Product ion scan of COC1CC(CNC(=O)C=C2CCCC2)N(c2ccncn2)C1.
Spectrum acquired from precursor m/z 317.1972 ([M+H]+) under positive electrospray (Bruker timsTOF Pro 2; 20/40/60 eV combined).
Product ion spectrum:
79.0543:16 81.0699:25 82.0650:4 96.0557:5 109.0651:50 120.0560:10 137.0589:6 152.0822:5 160.0871:15 192.1135:26 209.1400:65 317.1976:100
